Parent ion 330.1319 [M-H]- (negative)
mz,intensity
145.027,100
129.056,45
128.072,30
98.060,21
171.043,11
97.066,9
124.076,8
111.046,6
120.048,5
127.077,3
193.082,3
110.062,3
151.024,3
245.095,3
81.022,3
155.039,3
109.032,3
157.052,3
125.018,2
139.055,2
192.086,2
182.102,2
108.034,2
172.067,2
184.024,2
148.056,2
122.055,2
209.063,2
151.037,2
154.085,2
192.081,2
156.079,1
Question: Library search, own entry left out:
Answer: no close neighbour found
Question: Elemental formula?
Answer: C16H20F3NO3
Question: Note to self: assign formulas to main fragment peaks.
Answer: 171.043 C9H6F3-; 145.027 C7H4F3-; 128.072 C6H10NO2-; 127.077 C7H11O2-; 124.076 C7H10NO-; 98.060 C5H8NO-; 97.066 C6H9O-
Question: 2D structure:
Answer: O=C(NC(CCO)c1cccc(C(F)(F)F)c1)C1CCOCC1
Question: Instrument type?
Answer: Bruker timsTOF Pro 2
Question: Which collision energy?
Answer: 60 eV
Question: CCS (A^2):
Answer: 176.0
